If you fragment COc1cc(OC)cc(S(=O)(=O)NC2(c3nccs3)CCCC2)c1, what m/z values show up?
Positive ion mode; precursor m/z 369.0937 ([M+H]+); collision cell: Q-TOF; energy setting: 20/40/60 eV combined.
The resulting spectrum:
abundant (> 30 %): 152.053
less abundant (5–30 %): 86.006 154.050
low abundance (≤ 5 %): 124.022 67.055 98.006
